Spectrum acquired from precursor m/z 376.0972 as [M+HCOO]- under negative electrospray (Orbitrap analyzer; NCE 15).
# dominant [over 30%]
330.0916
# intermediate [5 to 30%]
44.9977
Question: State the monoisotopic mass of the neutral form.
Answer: 331.0991
Question: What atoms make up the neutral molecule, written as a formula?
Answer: C16H17N3O3S
Question: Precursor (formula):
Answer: C17H18N3O5S-
Question: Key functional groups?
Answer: ester, amide, methoxy, benzene ring, pyrrolidine, thiazole
Question: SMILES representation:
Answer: COC(=O)c1ccc(C(=O)NC2CCN(c3nccs3)C2)cc1
